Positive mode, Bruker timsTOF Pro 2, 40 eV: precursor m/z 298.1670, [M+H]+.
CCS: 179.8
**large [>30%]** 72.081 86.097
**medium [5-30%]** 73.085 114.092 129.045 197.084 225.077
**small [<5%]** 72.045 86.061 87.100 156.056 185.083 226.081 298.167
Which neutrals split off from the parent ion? C4H11N (diethylamine) to 225.077. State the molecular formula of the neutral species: C16H19N5O. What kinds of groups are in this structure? amide, nitrile, benzene ring. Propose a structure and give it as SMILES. CCN(CC)C(=O)Cn1c(C)nnc1-c1cccc(C#N)c1.
